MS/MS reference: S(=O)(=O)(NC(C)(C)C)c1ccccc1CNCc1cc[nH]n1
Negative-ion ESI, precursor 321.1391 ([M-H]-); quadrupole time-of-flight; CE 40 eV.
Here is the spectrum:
134.007 = 21 [C7H4NS-]
136.043 = 9 [C4H10NO2S-]
185.038 = 6 [C7H9N2O2S-]
212.075 = 13 [C10H14NO2S-]
241.102 = 100 [C11H17N2O2S-]
